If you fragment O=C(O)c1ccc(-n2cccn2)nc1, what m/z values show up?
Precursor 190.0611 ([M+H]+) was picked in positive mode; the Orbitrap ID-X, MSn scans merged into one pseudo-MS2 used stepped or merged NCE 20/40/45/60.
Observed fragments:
s 30-100%: 117.057 190.061 [C9H8N3O2+]. m 5-30%: 51.023 78.034 [C5H4N+] 89.038 90.046 91.054 112.039 134.060. w 0-5%: 63.023 [C5H3+] 65.038.
